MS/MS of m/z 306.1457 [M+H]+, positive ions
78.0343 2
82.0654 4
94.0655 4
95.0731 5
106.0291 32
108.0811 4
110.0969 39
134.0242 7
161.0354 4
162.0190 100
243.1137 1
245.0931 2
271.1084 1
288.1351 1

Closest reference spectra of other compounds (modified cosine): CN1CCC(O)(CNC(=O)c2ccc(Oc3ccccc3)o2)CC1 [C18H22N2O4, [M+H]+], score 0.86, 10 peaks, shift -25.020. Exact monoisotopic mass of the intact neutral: 305.1376. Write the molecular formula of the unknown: C15H19N3O4. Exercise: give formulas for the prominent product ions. 162.0190 C8H4NO3+; 161.0354 C8H5N2O2+; 134.0242 C7H4NO2+; 110.0969 C7H12N+; 108.0811 C7H10N+; 106.0291 C6H4NO+; 95.0731 C6H9N+; 82.0654 C5H8N+. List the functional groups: amide; alcohol; tertiary amine; piperidine; furan. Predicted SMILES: CN1CCC(O)(CNC(=O)c2ncoc2-c2ccco2)CC1. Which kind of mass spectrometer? Bruker timsTOF Pro 2. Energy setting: 40 eV. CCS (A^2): 174.1.
